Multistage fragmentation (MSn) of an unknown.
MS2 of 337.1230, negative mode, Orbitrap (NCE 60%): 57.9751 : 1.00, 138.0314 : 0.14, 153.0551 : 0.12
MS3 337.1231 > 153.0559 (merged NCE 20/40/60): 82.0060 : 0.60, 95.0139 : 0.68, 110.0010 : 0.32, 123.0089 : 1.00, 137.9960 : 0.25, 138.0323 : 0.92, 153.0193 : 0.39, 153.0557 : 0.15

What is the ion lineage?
C16H21N2O4S- -(C8H12N2OS)-> C8H9O3-
Adduct	[M-H]-
Formula	C16H22N2O4S
Smiles	COc1cc(C(=O)NC(=S)N2CCCCC2)cc(OC)c1OC
